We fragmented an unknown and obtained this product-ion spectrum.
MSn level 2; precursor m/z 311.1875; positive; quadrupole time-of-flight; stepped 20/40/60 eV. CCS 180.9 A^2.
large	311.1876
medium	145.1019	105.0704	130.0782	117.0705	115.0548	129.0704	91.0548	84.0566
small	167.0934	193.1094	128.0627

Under [M+H]+, neutral M equals 311.1875 - 1.0073 = 310.1802 Da.
10 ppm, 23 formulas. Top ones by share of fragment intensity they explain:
C15H23FN4O2 -0.9 ppm, 95%
C18H22N4O +2.8 ppm, 95%
C15H26N4OS -8.1 ppm, 95%
Tie-break: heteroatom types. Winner C18H22N4O (+2.8 ppm, RDBE 10); runner-up C15H23FN4O2 needs more element kinds.
Working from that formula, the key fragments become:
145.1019 C11H13+, loss of C7H10N4O
130.0782 C10H10+, loss of C8H13N4O
129.0704 C10H9+, loss of C8H14N4O
117.0705 C9H9+, loss of C9H14N4O
115.0548 C9H7+, loss of C9H16N4O
105.0704 C8H9+, loss of C10H14N4O
91.0548 C7H7+, loss of C11H16N4O; benzyl/tropylium
The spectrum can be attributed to N-cyclopropyl-1-methyl-N-[3-(2-methylphenyl)cyclobutyl]-1H-1,2,3-triazole-5-carboxamide, C18H22N4O, Cc1ccccc1C1CC(N(C(=O)c2cnnn2C)C2CC2)C1.
Alternative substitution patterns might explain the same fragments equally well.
